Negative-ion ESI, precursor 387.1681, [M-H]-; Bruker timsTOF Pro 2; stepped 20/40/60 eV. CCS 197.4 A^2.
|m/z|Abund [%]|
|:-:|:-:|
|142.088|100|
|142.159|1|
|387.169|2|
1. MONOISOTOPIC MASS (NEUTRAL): 388.1747
2. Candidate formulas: C19H24N4O5 (+1.8 ppm), C10H23F3N10OS (+6.4 ppm), C24H24N2O3 (-8.5 ppm); 101 CHNOPSFCl formulas within 10 ppm
3. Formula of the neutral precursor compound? C19H24N4O5
4. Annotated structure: o1nc(-c2ccccc2OC)nc1C(C)NC(=O)N1CCC(C(=O)O)C(C)C1
